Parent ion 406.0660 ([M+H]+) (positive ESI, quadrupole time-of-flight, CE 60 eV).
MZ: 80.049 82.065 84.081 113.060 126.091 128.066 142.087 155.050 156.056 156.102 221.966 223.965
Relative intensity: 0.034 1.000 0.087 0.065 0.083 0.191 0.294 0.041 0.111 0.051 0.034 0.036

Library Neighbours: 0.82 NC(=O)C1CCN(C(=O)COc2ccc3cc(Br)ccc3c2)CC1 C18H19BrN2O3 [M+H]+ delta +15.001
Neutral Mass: 405.0576
Formula: C19H20BrNO4
Precursor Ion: C19H21BrNO4+
Fragments: 156.056 C11H8O+; 142.087 C7H12NO2+; 82.065 C5H8N+
Smiles: COC(=O)C1CCN(C(=O)COc2ccc3ccccc3c2Br)CC1
